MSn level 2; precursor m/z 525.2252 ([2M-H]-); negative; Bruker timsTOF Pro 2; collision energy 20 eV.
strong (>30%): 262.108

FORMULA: C14H17NO4
